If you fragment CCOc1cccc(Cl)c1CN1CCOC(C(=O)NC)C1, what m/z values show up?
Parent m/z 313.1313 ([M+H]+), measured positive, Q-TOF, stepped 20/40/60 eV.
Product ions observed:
> 30 % at m/z 169.042.
5–30 % at m/z 77.039 89.039 105.070 125.016 133.065 134.073 141.011 141.047 313.132.
≤ 5 % at m/z 99.000 113.016.
CCS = 170.4
